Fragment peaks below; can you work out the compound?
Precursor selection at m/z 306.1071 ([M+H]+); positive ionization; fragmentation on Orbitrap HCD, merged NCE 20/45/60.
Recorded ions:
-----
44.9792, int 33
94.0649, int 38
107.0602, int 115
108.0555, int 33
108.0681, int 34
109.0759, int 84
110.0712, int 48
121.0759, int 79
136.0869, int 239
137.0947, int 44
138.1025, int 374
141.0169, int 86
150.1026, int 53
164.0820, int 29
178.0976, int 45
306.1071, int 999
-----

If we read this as [M+H]+, the neutral should be 306.1071 - 1.0073 = 305.0998 Da.
Elemental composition C15H16FN3OS (0.0 ppm, RDBE 9), picked from 19 formulas within 5 ppm.
Sub-formulas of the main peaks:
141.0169 C7H6FS+, loss of C8H11N3O
138.1025 C7H12N3+, loss of C8H5FOS
136.0869 C7H10N3+, loss of C8H7FOS
109.0759 C6H9N2+, loss of C9H8FNOS
107.0602 C6H7N2+, loss of C9H10FNOS
Structural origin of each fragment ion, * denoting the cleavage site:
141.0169 *CSc1ccc(F)cc1
138.1025 *Nc1c2c(nn1C)CCC2
136.0869 *Nc1c2c(nn1C)CCC2
109.0759 *c1c2c(nn1*)CCC2
The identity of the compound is Cn1nc2c(c1NC(=O)CSc1ccc(F)cc1)CCC2, formula C15H16FN3OS.
